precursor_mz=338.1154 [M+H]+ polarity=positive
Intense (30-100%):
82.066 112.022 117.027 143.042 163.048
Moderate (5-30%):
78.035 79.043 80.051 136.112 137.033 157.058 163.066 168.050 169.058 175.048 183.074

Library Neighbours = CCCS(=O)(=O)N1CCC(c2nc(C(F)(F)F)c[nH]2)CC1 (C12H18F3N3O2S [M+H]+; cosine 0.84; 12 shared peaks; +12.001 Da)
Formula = C13H18F3N3O2S
Precursor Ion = C13H19F3N3O2S+
Smiles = [nH]1c(C(F)(F)F)cnc1C1CCN(S(=O)(=O)C2(C)CC2)CC1
Instrument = Bruker timsTOF Pro 2
Collision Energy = 60 eV
Ccs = 169.8
